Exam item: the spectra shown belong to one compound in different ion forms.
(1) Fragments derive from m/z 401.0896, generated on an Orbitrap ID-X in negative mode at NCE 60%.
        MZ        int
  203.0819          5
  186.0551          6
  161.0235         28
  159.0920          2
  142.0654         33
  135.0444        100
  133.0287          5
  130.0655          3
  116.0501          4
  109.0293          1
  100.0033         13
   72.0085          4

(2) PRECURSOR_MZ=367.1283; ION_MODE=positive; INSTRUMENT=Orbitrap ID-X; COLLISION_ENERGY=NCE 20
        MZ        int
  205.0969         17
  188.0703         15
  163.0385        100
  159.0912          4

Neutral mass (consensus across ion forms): 366.1202 from 401.0896 as [M+Cl]-, 366.1210 from 367.1283 as [M+H]+
- Which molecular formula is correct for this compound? C20H18N2O5
- Assign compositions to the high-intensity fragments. from the [M+Cl]- precursor, 186.0551 C11H8NO2-, 161.0235 C9H5O3-, 142.0654 C10H8N-, 135.0444 C8H7O2-, 100.0033 C3H2NO3-
- What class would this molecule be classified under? Carboxylic acids and derivatives
- In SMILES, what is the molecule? c1c(C=CC(=O)NC(Cc2c[nH]c3ccccc23)C(=O)O)ccc(O)c1O
- Give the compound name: N-Caffeoyltryptophan
- Main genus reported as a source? Coffea
